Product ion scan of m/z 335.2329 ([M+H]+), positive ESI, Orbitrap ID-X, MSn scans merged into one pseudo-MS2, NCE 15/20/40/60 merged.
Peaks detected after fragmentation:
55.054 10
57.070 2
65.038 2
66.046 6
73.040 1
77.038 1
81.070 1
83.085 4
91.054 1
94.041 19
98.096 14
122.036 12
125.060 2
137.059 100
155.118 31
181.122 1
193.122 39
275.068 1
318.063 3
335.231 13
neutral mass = 334.2256
precursor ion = C19H31N2O3+
fragments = 193.122 C12H17O2+, 155.118 C8H15N2O+, 137.059 C8H9O2+, 98.096 C6H12N+, 94.041 C6H6O+
diagnostic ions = 57.070 = butyl cation
formula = C19H30N2O3
rdbe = 6
groups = methoxy; urea; benzene ring
smiles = CCCCOc1ccc(CNC(=O)NC2CCCCC2)cc1OC
